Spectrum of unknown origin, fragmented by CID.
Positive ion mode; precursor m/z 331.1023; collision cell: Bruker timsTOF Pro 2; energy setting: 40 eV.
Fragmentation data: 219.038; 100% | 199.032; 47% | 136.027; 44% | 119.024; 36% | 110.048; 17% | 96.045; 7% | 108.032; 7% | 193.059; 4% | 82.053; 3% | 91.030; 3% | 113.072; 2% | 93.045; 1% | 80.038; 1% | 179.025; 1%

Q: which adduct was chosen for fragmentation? [M+H]+. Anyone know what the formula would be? C13H13F3N4O3. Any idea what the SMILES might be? FC(F)(F)COc1ccc(NC(=O)NCc2cc(C)no2)cn1.
